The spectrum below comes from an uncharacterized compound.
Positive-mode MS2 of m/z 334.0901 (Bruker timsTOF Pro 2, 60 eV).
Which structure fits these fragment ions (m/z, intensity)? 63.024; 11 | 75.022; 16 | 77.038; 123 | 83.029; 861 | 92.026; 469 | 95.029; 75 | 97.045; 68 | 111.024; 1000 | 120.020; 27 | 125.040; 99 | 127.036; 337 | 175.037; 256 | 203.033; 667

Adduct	[M+H]+
Neutral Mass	333.0824
Precursor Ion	C14H15F3NO5+
Fragments	203.033 C9H6F3O2+; 127.036 C7H5F2+; 92.026 C6H4O+
Diagnostic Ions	77.038 = phenyl
Formula	C14H14F3NO5
Rdbe	7
Groups	carboxylic acid, amide, benzene ring, morpholine, trifluoromethyl
Smiles	O=C(O)C1CN(C(=O)c2ccc(OCC(F)(F)F)cc2)CCO1
Name	4-[4-(2,2,2-trifluoroethoxy)benzoyl]morpholine-2-carboxylic acid
